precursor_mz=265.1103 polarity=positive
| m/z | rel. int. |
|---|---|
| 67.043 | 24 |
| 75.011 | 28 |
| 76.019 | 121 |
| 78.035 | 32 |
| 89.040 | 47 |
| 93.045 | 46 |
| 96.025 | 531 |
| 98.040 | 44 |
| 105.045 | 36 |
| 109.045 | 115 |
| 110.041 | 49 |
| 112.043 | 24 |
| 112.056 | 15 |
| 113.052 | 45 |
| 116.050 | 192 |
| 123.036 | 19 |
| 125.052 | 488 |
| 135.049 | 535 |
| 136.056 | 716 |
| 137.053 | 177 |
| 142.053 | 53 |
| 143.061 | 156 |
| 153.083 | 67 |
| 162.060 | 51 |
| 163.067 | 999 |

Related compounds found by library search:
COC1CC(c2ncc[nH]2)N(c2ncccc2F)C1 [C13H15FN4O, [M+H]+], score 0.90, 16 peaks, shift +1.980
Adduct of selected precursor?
[M+H]+
Calc. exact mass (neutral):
264.1023
Q: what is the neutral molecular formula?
C12H13FN4O2
Major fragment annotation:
163.067 C9H8FN2+; 153.083 C8H10FN2+; 143.061 C9H7N2+; 137.053 C7H6FN2+; 136.056 C8H7FN+; 135.049 C8H6FN+; 125.052 C6H6FN2+; 96.025 C5H3FN+
Compute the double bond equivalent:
8
Which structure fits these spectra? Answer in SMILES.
Cc1noc(C2CC(O)CN2c2ncccc2F)n1
Which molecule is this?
(3S,5R)-1-(3-fluoropyridin-2-yl)-5-(3-methyl-1,2,4-oxadiazol-5-yl)pyrrolidin-3-ol
MS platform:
Bruker timsTOF Pro 2
CE:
60 eV
Collision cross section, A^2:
153.7
